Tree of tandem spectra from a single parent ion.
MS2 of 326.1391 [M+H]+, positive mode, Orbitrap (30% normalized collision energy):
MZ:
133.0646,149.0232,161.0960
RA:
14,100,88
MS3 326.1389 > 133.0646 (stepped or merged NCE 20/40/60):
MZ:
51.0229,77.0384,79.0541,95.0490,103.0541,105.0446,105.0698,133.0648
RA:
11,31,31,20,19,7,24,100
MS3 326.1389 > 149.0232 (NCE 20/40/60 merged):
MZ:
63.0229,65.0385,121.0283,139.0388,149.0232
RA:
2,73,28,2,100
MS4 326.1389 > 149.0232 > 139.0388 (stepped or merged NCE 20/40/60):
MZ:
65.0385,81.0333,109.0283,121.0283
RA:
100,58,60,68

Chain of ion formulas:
C19H20NO4+ -(C10H11NO3)-> C9H9O+
C19H20NO4+ -(C11H15NO)-> C8H5O3+
Q: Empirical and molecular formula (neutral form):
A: C19H19NO4
Q: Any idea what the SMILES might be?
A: CC(Cc1ccc2c(c1)CCO2)NC(=O)c1ccc2c(c1)OCO2
